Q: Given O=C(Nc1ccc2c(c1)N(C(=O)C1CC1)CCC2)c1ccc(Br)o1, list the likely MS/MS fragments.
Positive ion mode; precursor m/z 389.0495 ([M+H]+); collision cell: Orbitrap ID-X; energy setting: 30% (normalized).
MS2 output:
**big peaks** 215.1180,243.1128,321.0235,389.0497
**mid-size peaks** 69.0333,172.9233,225.1024,241.0973
